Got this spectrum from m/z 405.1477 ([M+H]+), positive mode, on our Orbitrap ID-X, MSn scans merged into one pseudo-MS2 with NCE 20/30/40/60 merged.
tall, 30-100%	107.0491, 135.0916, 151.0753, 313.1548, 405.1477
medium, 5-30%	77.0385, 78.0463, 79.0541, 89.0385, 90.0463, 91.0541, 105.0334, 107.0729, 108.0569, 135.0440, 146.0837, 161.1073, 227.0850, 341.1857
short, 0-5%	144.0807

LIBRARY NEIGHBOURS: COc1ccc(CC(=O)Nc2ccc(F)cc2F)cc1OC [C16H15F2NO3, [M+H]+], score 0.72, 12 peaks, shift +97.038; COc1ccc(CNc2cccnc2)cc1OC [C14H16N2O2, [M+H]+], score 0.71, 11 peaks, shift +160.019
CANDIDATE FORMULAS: C20H24N2O5S (-0.4 ppm), C15H23Cl2FN8 (-0.6 ppm), C15H31Cl2N2O4P (+1.4 ppm), C13H22ClFN10S (-4.4 ppm); 82 CHNOPSFCl formulas within 5 ppm
FORMULA: C20H24N2O5S
DIAGNOSTIC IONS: 107.0491 = hydroxybenzyl
SMILES: O=C(Cc1ccc(OC)c(OC)c1)Nc1cc(N2CCCS2(=O)=O)ccc1C
